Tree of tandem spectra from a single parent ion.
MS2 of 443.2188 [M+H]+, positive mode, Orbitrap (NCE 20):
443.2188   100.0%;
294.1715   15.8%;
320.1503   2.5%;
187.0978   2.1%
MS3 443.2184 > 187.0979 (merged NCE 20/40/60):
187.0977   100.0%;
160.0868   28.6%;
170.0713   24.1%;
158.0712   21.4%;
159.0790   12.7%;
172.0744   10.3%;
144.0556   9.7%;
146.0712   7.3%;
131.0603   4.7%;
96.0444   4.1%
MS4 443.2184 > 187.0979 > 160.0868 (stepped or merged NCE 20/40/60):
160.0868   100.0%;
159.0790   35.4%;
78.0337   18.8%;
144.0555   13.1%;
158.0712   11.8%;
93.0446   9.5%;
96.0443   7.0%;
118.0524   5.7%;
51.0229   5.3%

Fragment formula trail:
C25H27N6O2+ -(C15H16N2O2)-> C10H11N4+ -(CHN)-> C9H10N3+
formula	C25H26N6O2
smiles	COc1ccc(NC(=O)N2CCC3(C2)Nc2cccnc2N=C3NCc2ccccc2)cc1
